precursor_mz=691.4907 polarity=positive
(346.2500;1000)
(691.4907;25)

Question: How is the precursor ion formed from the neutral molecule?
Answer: [2M+H]+
Question: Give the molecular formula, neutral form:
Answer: C20H31N3O2
Question: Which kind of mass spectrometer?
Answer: Bruker timsTOF Pro 2
Question: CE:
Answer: 20 eV
Question: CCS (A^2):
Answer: 265.9
